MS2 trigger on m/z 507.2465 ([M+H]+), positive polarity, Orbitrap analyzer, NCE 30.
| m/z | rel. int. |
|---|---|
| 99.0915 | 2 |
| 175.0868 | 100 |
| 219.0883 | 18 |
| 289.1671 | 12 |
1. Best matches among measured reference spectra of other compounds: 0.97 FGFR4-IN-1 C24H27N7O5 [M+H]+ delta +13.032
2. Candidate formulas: C18H44ClN6O2PS2 (-0.2 ppm), C25H30N8O4 (+0.4 ppm), C23H39ClN2O8 (-0.5 ppm), C17H35Cl2F3N10 (+3.3 ppm), C27H39ClN2O3S (+4.4 ppm); 137 CHNOPSFCl formulas within 5 ppm
3. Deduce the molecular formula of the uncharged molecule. C25H30N8O4
4. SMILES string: COCCNc1cc(NC(=O)N2CCCc3cc(CN4CCN(C)CC4=O)c(C=O)nc32)ncc1C#N
5. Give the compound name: Roblitinib
